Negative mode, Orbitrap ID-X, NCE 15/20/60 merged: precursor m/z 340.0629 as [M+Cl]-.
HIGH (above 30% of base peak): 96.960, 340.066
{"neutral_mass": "305.0931", "candidate_formulas": "C15H16ClN3O2 (+1.3 ppm), C9H20FNO7S (-3.1 ppm), C14H21Cl2NO2 (-4.7 ppm); 23 CHNOPSFCl formulas within 5 ppm", "formula": "C15H16ClN3O2", "precursor_ion": "C15H16Cl2N3O2-"}
